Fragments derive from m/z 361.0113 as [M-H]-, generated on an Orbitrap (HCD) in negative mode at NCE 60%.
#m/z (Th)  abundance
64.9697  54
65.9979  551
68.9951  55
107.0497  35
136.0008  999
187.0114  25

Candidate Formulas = C11H3F5N6O3 (-0.3 ppm), C13H9F3N2O5S (+0.4 ppm), C9H12ClF5O7 (-1.6 ppm); 88 CHNOPSFCl formulas within 5 ppm
Formula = C13H9F3N2O5S
Smiles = O=S(=O)(NCc1ccco1)c1ccc(-c2cc(C(F)(F)F)on2)o1
Name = N-[(FURAN-2-YL)METHYL]-5-[5-(TRIFLUOROMETHYL)-1,2-OXAZOL-3-YL]FURAN-2-SULFONAMIDE
